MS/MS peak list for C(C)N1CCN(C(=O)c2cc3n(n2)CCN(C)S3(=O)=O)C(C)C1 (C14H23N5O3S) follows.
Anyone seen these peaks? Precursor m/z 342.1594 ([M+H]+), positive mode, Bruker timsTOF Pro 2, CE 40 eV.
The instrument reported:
<productMz>270.1170 258.0768 257.0744 257.0694 247.0322 238.1988 214.0291 213.0462 116.0558 96.9760</productMz>
<abundance>0.03 0.10 0.03 0.09 0.03 0.03 1.00 0.11 0.03 0.03</abundance>
<label>"" "" "" "C9H13N4O3S+" "" "" "C7H8N3O3S+" "" "" ""</label>
